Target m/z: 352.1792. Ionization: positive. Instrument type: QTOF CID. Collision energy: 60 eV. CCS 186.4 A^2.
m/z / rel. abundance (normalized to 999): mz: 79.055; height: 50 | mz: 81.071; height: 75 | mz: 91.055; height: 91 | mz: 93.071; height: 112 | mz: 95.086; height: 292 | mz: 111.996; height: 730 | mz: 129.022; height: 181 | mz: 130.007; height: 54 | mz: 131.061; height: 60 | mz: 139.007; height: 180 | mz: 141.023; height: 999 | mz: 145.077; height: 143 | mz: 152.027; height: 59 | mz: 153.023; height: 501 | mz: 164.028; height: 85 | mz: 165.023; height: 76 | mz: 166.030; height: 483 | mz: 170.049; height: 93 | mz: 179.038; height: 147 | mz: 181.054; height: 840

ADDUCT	[M+H]+
FORMULA	C18H26ClN3O2
SMILES	CCC1CC(CC(=O)NC2CCN(c3ncccc3Cl)C2)CCO1
